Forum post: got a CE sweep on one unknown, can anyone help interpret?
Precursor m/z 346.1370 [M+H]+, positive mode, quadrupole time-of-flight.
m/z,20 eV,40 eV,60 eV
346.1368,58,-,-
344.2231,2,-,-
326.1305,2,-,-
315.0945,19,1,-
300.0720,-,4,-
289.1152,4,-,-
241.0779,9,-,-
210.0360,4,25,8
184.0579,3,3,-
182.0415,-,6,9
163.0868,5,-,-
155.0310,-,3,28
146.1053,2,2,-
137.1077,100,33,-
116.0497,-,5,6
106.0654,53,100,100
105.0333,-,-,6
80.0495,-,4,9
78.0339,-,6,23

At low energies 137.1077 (C8H13N2+) dominates the spectrum; 106.0654 (C7H8N+) does so at high energies.
Formula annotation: C18H17F2N3O2
Please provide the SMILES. CC(c1ccccn1)N(C)C(=O)c1cc2c(OC(F)F)cccc2[nH]1
